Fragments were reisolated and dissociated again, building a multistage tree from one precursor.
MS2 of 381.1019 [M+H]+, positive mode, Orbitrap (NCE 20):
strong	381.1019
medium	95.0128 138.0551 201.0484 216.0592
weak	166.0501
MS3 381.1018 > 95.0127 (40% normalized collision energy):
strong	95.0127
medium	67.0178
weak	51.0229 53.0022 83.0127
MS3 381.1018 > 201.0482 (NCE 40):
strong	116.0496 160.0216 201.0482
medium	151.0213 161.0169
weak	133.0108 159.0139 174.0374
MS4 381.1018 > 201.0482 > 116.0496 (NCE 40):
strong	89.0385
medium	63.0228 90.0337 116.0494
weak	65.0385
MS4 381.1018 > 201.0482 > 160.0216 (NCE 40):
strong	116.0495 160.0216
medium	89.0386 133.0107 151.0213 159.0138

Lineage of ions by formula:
C19H17N4O3S+ -(C14H14N4OS)-> C5H3O2+
{"formula": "C19H16N4O3S", "smiles": "Cc1nc(-c2ccc(-c3noc(C(C)NC(=O)c4ccco4)n3)cc2)cs1", "name": "N-(1-{3-[4-(2-METHYL-1,3-THIAZOL-4-YL)PHENYL]-1,2,4-OXADIAZOL-5-YL}ETHYL)FURAN-2-CARBOXAMIDE"}
